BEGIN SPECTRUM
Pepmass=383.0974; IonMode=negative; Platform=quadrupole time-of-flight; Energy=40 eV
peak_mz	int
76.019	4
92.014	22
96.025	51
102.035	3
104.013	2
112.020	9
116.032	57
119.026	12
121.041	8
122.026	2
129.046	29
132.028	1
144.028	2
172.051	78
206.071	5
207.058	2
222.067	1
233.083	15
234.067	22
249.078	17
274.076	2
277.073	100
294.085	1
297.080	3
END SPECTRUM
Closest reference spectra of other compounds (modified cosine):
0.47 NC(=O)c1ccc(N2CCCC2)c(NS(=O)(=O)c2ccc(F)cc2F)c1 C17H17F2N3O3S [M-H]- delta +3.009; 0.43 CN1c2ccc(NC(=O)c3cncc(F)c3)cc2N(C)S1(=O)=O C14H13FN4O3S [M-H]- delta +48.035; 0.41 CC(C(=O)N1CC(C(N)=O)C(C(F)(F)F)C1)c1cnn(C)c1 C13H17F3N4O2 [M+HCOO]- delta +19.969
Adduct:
[M+HCOO]-
So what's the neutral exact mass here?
338.0991
Which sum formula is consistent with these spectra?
C15H13F3N4O2
What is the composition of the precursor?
C16H14F3N4O4-
What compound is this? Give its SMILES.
NC(=O)C1CN(C(=O)c2cnc3ccccc3n2)CC1C(F)(F)F
